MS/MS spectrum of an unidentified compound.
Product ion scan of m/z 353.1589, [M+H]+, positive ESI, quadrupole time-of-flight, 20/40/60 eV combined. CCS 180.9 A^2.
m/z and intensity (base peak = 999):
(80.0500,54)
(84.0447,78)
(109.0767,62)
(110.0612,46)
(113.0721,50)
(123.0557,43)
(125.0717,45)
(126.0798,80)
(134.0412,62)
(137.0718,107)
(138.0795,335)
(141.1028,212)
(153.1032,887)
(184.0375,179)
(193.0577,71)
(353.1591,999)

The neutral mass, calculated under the [M+H]+ assumption, is 353.1589 - 1.0073 = 352.1516 Da.
Mass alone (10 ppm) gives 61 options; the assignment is C17H19F3N4O, error +1.5 ppm, RDBE 9.
Fragment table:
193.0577 C10H7F2N2+, loss of C7H13FN2O
184.0375 C9H5F3N+, loss of C8H15N3O
153.1032 C8H13N2O+, loss of C9H7F3N2
141.1028 C7H13N2O+, loss of C10H7F3N2
138.0795 C7H10N2O+, loss of C10H10F3N2
137.0718 C7H9N2O+, loss of C10H11F3N2
126.0798 C6H10N2O+, loss of C11H10F3N2
Cleaved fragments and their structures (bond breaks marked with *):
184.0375 *Cc1ccc(C#N)cc1C(F)(F)F
153.1032 *Cc1c(CC)nn(C)c1OC
141.1028 *c1c(CC)nn(C)c1OC
138.0795 *c1c(CC)nn(C)c1OC
The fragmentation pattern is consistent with CCc1nn(C)c(OC)c1CNCc1ccc(C#N)cc1C(F)(F)F, formula C17H19F3N4O.
